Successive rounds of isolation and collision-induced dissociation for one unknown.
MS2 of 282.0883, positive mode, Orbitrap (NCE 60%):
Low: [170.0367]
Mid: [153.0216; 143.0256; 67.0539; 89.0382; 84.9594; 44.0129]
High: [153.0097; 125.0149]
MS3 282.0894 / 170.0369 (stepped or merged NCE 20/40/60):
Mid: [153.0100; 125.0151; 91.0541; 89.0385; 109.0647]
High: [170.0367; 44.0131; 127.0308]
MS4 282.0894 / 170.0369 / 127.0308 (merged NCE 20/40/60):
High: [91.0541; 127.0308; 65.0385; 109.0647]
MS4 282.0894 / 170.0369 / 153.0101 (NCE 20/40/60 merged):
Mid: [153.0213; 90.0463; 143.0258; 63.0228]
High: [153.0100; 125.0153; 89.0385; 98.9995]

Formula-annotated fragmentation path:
C14H17ClNO3+, minus C6H8O2 gives C8H9ClNO+, minus CHNO gives C7H8Cl+
C14H17ClNO3+, minus C6H8O2 gives C8H9ClNO+, minus H3N gives C8H6ClO+
Question: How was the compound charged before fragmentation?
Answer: [M+H]+
Question: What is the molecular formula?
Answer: C14H16ClNO3
Question: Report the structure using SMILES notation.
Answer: Cc1ccc(C(=O)NC2CCC(C(=O)O)C2)cc1Cl
